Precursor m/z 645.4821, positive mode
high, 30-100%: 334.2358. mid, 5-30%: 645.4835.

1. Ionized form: [2M+Na]+
2. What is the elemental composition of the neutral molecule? C18H33NO3
3. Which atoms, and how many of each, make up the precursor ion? C36H66N2NaO6+
4. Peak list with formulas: 334.2358 C18H33NNaO3+
5. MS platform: Bruker timsTOF Pro 2
6. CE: 20 eV
7. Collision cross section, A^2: 266.6
